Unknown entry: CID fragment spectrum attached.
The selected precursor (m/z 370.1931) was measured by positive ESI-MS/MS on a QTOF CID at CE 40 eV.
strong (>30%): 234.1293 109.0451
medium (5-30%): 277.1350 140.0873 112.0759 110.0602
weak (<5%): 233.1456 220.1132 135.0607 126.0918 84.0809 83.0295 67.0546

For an [M+H]+ ion, the uncharged species has mass 370.1931 - 1.0073 = 369.1858 Da.
Q: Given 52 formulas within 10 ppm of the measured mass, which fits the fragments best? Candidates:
C12H26F2N7O2P +1.2 ppm, 99%
C21H24FN3O2 +1.5 ppm, 100%
C11H22F3N9O2 +2.6 ppm, 99%
C14H21F2N9O +5.7 ppm, 100%
C21H24FN3O2 and C14H21F2N9O explain the fragments about equally well. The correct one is C21H24FN3O2 (+1.5 ppm, RDBE 11).
Fragment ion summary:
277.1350 C15H18FN2O2+, loss of C6H7N
234.1293 C14H17FNO+, loss of C7H8N2O
220.1132 C13H15FNO+, loss of C8H10N2O
140.0873 C8H11FN+, loss of C13H14N2O2
112.0759 C6H10NO+, loss of C15H15FN2O
110.0602 C6H8NO+, loss of C15H17FN2O
109.0451 C7H6F+, loss of C14H19N3O2; fluorobenzyl
Note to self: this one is CN(Cc1cccc(F)c1)C(=O)C1CCN(C(=O)Nc2ccccc2)CC1, C21H24FN3O2.
Alternative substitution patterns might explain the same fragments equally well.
